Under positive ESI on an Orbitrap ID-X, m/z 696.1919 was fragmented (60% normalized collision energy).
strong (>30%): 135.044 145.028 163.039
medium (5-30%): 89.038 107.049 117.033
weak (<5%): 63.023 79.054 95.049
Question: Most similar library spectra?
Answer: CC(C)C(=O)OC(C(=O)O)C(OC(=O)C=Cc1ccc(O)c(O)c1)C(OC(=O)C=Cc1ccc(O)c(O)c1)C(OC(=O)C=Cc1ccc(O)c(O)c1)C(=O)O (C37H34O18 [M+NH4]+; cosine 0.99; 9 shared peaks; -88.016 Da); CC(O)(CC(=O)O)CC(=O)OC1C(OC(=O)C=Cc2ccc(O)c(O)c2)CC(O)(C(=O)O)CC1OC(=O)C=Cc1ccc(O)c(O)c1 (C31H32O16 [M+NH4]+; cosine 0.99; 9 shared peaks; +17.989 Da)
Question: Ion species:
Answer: [M+NH4]+
Question: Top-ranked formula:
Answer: C34H30O15
Question: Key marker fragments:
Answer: 163.039 = caffeoyl acylium
Question: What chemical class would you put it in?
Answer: Organic oxygen compounds > Organooxygen compounds > Alcohols and polyols
Question: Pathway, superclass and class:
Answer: Shikimates and Phenylpropanoids / Phenylpropanoids (C6-C3) / Cinnamic acids and derivatives
Question: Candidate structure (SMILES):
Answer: c1cc(O)c(O)cc1C=CC(=O)OC1C(OC(=O)C=Cc2ccc(O)c(O)c2)CC(O)(C(=O)O)CC1OC(=O)C=Cc1ccc(O)c(O)c1
Question: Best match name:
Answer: 3,4,5-tricaffeoylquinic acid
Question: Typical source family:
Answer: Asteraceae
